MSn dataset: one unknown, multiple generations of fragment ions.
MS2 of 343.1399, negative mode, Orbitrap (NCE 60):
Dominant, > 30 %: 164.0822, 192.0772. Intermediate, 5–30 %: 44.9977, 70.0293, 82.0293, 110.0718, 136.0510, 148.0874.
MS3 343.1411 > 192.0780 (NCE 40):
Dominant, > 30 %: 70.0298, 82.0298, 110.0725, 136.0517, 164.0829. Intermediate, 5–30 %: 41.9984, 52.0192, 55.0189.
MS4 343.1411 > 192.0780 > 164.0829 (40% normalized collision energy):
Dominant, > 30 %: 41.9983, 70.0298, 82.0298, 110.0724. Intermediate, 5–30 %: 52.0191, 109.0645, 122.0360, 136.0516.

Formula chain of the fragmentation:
C17H19N4O4- -(C8H9NO2)-> C9H10N3O2- -(CO)-> C8H10N3O-
1. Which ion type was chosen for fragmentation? [M+HCOO]-
2. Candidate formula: C16H18N4O2
3. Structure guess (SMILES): O=C1CC(C(=O)Nc2c(C)n[nH]c2C)CN1c1ccccc1
